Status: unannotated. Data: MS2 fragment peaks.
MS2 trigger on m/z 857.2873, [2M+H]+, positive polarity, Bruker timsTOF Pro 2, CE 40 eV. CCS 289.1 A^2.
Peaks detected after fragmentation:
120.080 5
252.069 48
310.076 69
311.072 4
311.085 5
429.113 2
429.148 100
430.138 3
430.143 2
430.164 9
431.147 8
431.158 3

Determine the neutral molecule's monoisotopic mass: 428.1406. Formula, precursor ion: C44H49N4O10S2+. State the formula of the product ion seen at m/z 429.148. C22H25N2O5S+. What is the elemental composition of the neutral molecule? C22H24N2O5S. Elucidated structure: c1cc(S(=O)(=O)N2CCCCC2)ccc1C(=O)OCC(=O)N1CCc2ccccc21.
